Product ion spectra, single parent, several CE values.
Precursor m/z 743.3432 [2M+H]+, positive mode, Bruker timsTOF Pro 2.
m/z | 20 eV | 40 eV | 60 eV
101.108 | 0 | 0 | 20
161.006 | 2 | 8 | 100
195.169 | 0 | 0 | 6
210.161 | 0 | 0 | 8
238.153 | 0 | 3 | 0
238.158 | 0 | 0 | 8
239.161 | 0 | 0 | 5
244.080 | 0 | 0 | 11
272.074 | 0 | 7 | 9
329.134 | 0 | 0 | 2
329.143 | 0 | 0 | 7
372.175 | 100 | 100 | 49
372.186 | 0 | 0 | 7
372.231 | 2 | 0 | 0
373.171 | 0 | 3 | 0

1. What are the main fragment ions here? 244.080 C14H14NOS+, 161.006 C9H5OS+, 101.108 C5H13N2+
2. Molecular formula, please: C20H25N3O2S
3. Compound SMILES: CN1CCN(C(=O)C2CCN(C(=O)c3csc4ccccc34)CC2)CC1
